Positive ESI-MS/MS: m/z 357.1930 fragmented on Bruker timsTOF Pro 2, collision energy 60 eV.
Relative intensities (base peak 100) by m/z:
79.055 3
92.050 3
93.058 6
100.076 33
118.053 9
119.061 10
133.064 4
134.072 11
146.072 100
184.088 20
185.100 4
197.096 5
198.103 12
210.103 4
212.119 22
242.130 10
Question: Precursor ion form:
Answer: [M+H]+
Question: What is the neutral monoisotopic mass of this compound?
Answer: 356.1848
Question: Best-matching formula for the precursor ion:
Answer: C19H25N4O3+
Question: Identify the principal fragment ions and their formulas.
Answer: 242.130 C14H16N3O+; 212.119 C13H14N3+; 198.103 C12H12N3+; 184.088 C11H10N3+; 146.072 C8H8N3+; 134.072 C7H8N3+; 119.061 C7H7N2+; 100.076 C5H10NO+
Question: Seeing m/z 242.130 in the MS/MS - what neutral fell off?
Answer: C5H9NO2
Question: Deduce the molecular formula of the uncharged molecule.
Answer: C19H24N4O3
Question: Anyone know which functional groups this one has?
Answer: amide; aniline nitrogen; nitrile; pyridine; morpholine; pyrrolidine
Question: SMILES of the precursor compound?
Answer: Cc1cc(N2CC3COCCC3(C(=O)N3CCOCC3)C2)c(C#N)cn1
